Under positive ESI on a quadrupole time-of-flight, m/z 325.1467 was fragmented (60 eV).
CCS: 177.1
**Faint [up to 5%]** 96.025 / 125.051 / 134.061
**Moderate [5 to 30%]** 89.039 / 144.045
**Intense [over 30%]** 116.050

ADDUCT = [M+H]+
PRECURSOR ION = C18H18FN4O+
FORMULA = C18H17FN4O
GROUPS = amide; aniline nitrogen; benzene ring; pyridine; indole; pyrrolidine; aryl fluoride
SMILES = O=C(NC1CCN(c2ncccc2F)C1)c1ccc2[nH]ccc2c1
